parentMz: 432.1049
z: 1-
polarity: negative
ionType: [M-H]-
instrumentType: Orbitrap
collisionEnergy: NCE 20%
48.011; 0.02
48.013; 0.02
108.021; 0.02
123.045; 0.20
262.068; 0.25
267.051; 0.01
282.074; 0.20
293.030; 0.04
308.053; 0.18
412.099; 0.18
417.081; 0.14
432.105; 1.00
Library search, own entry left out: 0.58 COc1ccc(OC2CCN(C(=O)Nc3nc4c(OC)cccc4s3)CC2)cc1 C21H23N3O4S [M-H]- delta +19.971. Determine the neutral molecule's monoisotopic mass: 433.1137. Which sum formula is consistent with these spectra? C22H18F3NO5. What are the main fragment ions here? 417.081 C21H14F3NO5-; 412.099 C22H16F2NO5-; 123.045 C7H7O2-. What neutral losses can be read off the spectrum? CH3 (a methyl radical) to 417.081; FH (hydrogen fluoride) to 412.099. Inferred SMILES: COc1cccc(Oc2ccc(C(F)(F)F)cc2NC(=O)c2ccc(O)c(OC)c2)c1. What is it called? 4-hydroxy-3-methoxy-N-[2-(3-methoxyphenoxy)-5-(trifluoromethyl)phenyl]benzamide.
